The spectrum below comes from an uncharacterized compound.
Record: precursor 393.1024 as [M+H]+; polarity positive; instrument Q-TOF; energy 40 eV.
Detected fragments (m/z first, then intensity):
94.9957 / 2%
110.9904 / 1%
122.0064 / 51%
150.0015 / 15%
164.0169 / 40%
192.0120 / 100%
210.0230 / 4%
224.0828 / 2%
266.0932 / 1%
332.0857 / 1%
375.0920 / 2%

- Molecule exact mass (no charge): 392.0943
- Which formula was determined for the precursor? C20H17N4O3S+
- Top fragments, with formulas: 192.0120 C9H6NO2S+, 164.0169 C8H6NOS+, 150.0015 C7H4NOS+, 122.0064 C6H4NS+
- Deduce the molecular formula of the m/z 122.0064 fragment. C6H4NS+
- What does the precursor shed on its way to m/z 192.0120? C11H11N3O
- What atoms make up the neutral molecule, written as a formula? C20H16N4O3S
- Unsaturation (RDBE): 15
- Which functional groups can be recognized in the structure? amide; benzene ring; thiophene; pyrimidine
- Give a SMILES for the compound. n1cccnc1Oc1ccc(NC(=O)c2nc(-c3cccs3)oc2C)c(C)c1
